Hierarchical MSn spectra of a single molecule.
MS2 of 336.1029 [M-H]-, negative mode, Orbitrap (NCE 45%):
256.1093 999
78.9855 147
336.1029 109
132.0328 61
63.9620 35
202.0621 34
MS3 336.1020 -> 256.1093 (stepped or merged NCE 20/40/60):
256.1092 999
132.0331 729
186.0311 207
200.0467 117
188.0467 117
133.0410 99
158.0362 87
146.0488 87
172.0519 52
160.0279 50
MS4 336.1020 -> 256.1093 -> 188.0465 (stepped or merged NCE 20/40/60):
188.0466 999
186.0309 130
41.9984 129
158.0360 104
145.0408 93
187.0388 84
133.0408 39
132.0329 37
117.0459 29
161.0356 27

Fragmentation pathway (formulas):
C15H18N3O4S- -(CH4O2S)-> C14H14N3O2- -(C5H8)-> C9H6N3O2-
FORMULA: C15H19N3O4S
SMILES: CS(=O)(=O)C1CCCN(C(=O)c2ccc3[nH]c(=O)[nH]c3c2)CC1
